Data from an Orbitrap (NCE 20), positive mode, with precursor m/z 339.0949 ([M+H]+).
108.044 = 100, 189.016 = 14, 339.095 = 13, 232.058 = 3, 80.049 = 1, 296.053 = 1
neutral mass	338.0878
formula	C16H13F3N2O3
fragments	232.058 C10H9F3NO2+; 189.016 C8H4F3O2+; 108.044 C6H6NO+
smiles	O=C(c1ccc(OC(F)(F)F)cc1)N1CCOc2ncccc2C1
